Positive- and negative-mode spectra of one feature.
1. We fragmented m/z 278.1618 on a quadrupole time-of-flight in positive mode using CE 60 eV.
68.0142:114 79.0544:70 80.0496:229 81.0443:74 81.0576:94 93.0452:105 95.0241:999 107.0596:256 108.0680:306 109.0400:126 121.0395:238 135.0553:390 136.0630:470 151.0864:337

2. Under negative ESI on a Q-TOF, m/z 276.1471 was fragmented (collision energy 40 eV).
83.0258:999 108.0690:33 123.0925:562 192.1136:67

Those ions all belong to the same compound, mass 277.1545 from 278.1618 as [M+H]+; 277.1544 from 276.1471 as [M-H]-.
{"formula": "C13H19N5O2", "fragments": "from the [M+H]+ precursor, 151.0864 C8H11N2O+, 135.0553 C7H7N2O+, 108.0680 C6H8N2+, 107.0596 C6H7N2+, 95.0241 C4H3N2O+", "smiles": "Cc1nc(C(C)NC(=O)c2c[nH]nc2C(C)(C)C)no1"}
